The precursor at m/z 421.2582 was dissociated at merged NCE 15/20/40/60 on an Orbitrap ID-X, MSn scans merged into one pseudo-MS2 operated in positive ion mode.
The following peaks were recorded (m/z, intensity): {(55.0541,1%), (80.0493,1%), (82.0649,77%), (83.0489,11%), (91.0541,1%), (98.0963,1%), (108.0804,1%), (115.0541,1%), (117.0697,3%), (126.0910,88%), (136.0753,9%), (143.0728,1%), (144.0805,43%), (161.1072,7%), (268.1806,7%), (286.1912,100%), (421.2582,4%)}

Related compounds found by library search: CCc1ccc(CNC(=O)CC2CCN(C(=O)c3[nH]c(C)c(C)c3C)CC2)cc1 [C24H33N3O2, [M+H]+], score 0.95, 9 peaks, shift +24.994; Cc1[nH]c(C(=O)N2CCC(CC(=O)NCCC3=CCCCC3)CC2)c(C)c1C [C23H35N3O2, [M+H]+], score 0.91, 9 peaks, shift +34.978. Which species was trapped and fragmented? [M+H]+. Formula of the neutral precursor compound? C25H32N4O2. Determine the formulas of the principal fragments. 286.1912 C17H24N3O+; 268.1806 C17H22N3+; 161.1072 C10H13N2+; 144.0805 C10H10N+; 136.0753 C8H10NO+; 126.0910 C7H12NO+; 83.0489 C5H7O+; 82.0649 C5H8N+. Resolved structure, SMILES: Cc1[nH]c(C(=O)N2CCC(CC(=O)NCCc3c[nH]c4ccccc34)CC2)c(C)c1C.
